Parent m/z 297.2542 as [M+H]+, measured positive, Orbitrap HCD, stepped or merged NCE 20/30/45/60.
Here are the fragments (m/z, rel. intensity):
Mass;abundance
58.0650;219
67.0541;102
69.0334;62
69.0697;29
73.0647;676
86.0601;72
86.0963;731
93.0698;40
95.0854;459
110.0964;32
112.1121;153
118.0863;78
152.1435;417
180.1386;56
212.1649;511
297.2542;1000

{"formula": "C17H32N2O2", "smiles": "COC(C)(C)C(=O)NCC1(N2CCCCC2)CCCCC1"}
